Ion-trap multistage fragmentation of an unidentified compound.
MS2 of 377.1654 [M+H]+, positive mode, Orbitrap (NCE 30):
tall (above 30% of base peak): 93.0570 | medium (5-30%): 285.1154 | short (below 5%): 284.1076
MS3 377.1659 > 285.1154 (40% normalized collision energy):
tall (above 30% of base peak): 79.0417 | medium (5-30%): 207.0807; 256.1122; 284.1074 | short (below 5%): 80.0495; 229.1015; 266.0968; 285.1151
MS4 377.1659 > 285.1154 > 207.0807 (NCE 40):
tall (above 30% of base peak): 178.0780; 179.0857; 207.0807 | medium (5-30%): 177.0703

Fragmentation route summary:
C26H21N2O+ -(C6H6N)-> C20H15NO+ -(C5H4N)-> C15H11O+
Q: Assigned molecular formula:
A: C26H20N2O
Q: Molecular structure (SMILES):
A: c1cnccc1CC1(Cc2ccncc2)c2ccccc2C(=O)c2ccccc21
